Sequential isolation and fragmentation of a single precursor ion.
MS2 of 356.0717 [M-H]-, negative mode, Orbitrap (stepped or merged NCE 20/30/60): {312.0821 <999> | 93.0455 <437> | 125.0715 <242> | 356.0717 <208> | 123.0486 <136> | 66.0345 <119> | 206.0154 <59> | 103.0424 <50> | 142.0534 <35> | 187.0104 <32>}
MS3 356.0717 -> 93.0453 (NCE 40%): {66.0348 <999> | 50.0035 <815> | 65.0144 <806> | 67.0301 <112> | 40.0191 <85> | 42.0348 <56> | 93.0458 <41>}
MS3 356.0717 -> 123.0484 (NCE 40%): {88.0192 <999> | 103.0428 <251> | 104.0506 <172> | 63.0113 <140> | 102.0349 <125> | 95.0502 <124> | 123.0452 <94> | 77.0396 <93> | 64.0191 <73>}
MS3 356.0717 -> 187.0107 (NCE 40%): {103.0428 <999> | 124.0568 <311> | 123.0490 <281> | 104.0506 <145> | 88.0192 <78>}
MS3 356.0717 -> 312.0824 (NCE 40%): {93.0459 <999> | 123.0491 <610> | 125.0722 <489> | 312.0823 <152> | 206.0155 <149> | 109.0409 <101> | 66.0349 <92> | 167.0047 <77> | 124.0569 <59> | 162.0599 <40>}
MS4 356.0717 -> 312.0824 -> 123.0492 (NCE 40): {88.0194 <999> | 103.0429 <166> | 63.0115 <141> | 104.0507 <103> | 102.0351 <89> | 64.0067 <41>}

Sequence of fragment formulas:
C14H15FN3O5S- -(C9H10FNO5S)-> C5H5N2-
C14H15FN3O5S- -(C7H9N2O3)-> C7H6FNO2S-
C14H15FN3O5S- -(CO2)-> C13H15FN3O3S-
{"formula": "C14H16FN3O5S", "smiles": "COCCn1cc(S(=O)(=O)Nc2c(F)ccc(C)c2C(=O)O)cn1"}
